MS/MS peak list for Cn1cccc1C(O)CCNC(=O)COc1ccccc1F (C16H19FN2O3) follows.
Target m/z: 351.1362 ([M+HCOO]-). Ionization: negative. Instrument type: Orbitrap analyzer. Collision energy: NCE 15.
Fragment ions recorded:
peak	Product m/z	int
1	44.9977	100
2	285.1247	42
3	75.0082	16
4	148.0400	15
5	305.1311	12
6	132.0451	7
7	150.0555	4
8	227.1173	3
